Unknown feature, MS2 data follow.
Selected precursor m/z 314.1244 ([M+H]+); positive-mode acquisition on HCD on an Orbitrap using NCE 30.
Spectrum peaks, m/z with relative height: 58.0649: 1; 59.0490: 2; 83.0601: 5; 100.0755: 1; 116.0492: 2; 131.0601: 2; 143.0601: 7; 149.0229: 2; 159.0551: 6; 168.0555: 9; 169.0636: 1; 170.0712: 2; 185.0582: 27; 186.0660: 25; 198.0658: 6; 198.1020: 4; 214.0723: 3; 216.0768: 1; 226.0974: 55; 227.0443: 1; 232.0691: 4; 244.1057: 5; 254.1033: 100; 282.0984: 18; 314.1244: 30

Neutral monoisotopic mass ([M+H]+): 314.1244 - 1.0073 = 313.1171 Da
Mass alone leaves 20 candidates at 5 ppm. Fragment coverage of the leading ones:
C15H15N5O3 -1.2 ppm, 96%
C10H16ClN9O +1.6 ppm, 72%
C9H16N9O2P +2.1 ppm, 89%
C10H15F4N5O2 +3.0 ppm, 70%
C8H21ClN7O2P -3.7 ppm, 77%
Taking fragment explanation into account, C15H15N5O3 ranks highest (-1.2 ppm; RDBE 11).
How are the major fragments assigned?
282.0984 C14H12N5O2+, loss of methanol (CH4O)
254.1033 C13H12N5O+, loss of C2H4O2
Fragment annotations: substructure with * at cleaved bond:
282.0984 *C(=O)C(CC)n1cnc2c(nnn2-c2ccccc2)c1=O
254.1033 *C(CC)n1cnc2c(nnn2-c2ccccc2)c1=O
Everything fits CCC(C(=O)OC)n1cnc2c(nnn2-c2ccccc2)c1=O, a C15H15N5O3 molecule.
